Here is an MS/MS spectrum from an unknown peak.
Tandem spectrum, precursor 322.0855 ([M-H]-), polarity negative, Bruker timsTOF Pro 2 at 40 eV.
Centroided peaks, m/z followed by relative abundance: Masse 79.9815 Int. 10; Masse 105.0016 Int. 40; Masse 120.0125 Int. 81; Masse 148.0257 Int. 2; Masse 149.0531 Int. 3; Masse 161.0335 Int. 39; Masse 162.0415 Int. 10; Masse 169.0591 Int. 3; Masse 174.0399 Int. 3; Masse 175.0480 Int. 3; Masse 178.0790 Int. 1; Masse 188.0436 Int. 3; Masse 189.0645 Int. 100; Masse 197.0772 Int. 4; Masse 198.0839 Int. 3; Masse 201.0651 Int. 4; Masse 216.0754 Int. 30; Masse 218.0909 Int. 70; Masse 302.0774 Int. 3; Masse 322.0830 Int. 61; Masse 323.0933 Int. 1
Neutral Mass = 323.0915
Formula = C12H16F3N3O2S
Groups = sulfonamide; piperidine; imidazole; trifluoromethyl
Smiles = FC(F)(F)c1cnc(C2CCN(S(=O)(=O)C3CC3)CC2)[nH]1
